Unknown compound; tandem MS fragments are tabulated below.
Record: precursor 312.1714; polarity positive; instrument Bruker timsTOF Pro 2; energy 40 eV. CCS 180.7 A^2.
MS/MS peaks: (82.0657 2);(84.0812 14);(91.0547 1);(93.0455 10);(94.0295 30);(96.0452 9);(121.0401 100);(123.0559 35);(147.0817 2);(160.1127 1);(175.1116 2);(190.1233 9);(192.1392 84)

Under [M+H]+, neutral M equals 312.1714 - 1.0073 = 311.1641 Da.
Mass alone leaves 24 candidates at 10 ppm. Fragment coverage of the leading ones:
C15H22FN3O3 -1.3 ppm, 99%
C18H21N3O2 +2.4 ppm, 99%
C11H18FN9O +7.4 ppm, 99%
Fragment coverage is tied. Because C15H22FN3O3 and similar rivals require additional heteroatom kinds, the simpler C18H21N3O2 is chosen (+2.4 ppm; RDBE 10).
Observed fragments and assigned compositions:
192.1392 C12H18NO+, loss of C6H4N2O
190.1233 C12H16NO+, loss of C6H6N2O
123.0559 C6H7N2O+, loss of C12H15NO
121.0401 C6H5N2O+, loss of C12H17NO
96.0452 C5H6NO+, loss of C13H16N2O
93.0455 C5H5N2+, loss of C13H17NO2
84.0812 C5H10N+, loss of C13H12N2O2; tetrahydropyridinium (piperidine type)
Here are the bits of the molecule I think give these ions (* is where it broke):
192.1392 *N1CCC(c2cccc(OC)c2)CC1
190.1233 *N1CCC(c2cccc(OC)c2)CC1
123.0559 *C(=O)c1cncnc1C
121.0401 *C(=O)c1cncnc1C
Verdict: C1CN(C(=O)c2cncnc2C)CCC1c1cccc(OC)c1 (formula C18H21N3O2).
